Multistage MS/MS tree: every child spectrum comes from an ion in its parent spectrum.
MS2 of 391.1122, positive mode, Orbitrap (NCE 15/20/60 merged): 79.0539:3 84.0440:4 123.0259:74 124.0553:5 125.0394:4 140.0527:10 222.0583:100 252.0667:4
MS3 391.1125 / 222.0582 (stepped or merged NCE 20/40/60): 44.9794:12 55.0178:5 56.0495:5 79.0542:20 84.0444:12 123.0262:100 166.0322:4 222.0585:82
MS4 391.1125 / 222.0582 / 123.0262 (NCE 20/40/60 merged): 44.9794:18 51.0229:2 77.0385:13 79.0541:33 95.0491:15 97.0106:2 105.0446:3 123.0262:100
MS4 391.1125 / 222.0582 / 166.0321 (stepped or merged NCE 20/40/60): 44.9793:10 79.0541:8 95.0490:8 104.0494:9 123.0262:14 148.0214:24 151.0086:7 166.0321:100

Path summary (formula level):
C19H20FN2O4S+, minus C8H8FNO2 gives C11H12NO2S+, minus C4H5NO2 gives C7H7S+
C19H20FN2O4S+, minus C8H8FNO2 gives C11H12NO2S+, minus C3H4O gives C8H8NOS+
ADDUCT: [M+H]+
FORMULA: C19H19FN2O4S
SMILES: O=C(CCC(=O)N1CCc2sccc2C1)NC(C(=O)O)c1ccccc1F
